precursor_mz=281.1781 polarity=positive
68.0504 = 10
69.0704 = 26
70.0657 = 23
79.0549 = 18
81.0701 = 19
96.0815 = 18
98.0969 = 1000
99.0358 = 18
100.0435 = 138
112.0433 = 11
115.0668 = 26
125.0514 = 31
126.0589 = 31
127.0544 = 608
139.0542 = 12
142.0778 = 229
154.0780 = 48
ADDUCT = [M+H]+
FORMULA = C14H21FN4O
RDBE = 6
SMILES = CCc1ncnc(NCC2CCN(C(C)=O)CC2)c1F
INSTRUMENT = Bruker timsTOF Pro 2
COLLISION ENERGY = 60 eV
CCS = 168.7
